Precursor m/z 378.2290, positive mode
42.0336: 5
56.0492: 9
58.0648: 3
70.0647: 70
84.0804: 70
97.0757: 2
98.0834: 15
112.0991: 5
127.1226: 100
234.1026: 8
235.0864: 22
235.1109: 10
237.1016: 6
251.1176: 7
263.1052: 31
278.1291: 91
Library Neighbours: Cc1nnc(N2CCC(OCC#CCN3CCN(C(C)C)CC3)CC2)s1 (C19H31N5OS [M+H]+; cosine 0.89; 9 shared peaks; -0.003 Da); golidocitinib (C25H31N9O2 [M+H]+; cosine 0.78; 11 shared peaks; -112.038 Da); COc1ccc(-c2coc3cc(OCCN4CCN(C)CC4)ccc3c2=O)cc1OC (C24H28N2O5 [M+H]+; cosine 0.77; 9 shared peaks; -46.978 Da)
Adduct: [M+H]+
Neutral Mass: 377.2216
Formula: C22H27N5O
Fragments: 278.1291 C17H16N3O+, 263.1052 C16H13N3O+, 235.0864 C15H11N2O+, 127.1226 C7H15N2+, 98.0834 C5H10N2+, 84.0804 C5H10N+, 70.0647 C4H8N+, 56.0492 C3H6N+
Smiles: COc1ccc(-c2nc(NCCN3CCN(C)CC3)c3ccccc3n2)cc1
Instrument: Orbitrap ID-X
Collision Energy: NCE 60%
